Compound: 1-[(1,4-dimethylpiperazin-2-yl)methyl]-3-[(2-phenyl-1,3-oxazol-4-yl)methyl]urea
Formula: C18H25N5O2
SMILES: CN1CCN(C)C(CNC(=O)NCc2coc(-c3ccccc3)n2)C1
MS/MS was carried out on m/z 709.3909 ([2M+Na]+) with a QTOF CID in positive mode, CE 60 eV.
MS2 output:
166.1321  100 = C7H17N3Na+; 192.1158  4; 197.0682  6 = C10H10N2NaO+; 223.0488  39 = C11H8N2NaO2+
